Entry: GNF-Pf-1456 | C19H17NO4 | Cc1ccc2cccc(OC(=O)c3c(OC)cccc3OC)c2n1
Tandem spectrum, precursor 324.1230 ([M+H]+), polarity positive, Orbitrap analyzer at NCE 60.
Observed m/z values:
strong (>30%): 165.0547 150.0311
medium (5-30%): 168.0418 122.0362 107.0128
weak (<5%): 135.0441 109.0648 107.0491 95.0491 79.0542 77.0385
